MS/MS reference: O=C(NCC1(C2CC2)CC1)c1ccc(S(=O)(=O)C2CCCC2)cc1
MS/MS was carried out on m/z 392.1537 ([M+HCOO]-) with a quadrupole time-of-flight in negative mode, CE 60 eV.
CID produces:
<peaks>
- 76.032=14 [C6H4-]
- 133.033=9 [C5H9O2S-]
- 139.994=100 [C6H4O2S-]
- 209.065=21 [C11H13O2S-]
</peaks>
